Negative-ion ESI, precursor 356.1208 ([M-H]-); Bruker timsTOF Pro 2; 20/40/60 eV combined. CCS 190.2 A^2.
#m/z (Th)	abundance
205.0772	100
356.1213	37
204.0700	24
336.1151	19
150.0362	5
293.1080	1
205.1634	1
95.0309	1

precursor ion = C22H15FN3O-
fragments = 336.1151 C22H14N3O-, 205.0772 C14H9N2-, 150.0362 C8H5FNO-
neutral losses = FH (hydrogen fluoride) to 336.1151
formula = C22H16FN3O
rdbe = 16
smiles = O=C(NCc1ccccc1F)c1cc(-c2ccncc2)nc2ccccc12
